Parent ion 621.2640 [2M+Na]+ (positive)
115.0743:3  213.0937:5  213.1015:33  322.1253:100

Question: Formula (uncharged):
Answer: C15H17N5O2
Question: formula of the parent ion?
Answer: C30H34N10NaO4+
Question: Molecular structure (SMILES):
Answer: O=C(Nc1ccccc1)C1CCCN1C(=O)Nc1cn[nH]c1
Question: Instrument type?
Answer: Bruker timsTOF Pro 2
Question: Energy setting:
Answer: 40 eV
Question: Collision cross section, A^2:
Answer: 237.2
